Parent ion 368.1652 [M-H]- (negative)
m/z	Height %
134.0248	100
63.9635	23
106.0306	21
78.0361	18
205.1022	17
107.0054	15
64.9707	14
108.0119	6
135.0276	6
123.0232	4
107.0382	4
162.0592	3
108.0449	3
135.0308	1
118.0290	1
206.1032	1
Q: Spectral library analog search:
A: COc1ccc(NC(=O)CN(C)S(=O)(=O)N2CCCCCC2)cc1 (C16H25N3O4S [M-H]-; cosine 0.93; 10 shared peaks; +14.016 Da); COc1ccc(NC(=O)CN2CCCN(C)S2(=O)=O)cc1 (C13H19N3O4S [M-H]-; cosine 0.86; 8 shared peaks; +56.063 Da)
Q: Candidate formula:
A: C17H27N3O4S
Q: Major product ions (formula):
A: 134.0248 C7H4NO2-; 107.0054 C2H5NO2S-; 106.0306 C6H4NO-; 78.0361 C5H4N-; 63.9635 O2S-
Q: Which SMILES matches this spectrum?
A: O(C)c1ccc(NC(=O)CN(CC)S(=O)(=O)N2CCCCCC2)cc1
Q: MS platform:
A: Bruker timsTOF Pro 2
Q: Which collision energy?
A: 60 eV
Q: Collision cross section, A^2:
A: 188.9
